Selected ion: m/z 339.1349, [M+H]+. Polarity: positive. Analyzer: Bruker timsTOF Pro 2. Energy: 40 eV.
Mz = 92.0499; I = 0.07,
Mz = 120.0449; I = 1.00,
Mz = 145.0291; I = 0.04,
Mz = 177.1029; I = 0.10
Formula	C19H18N2O4
Fragments	177.1029 C10H13N2O+, 145.0291 C9H5O2+, 120.0449 C7H6NO+, 92.0499 C6H6N+
Smiles	C(=O)(Nc1ccc(C(=O)NCCCO)cc1)c1coc2ccccc12
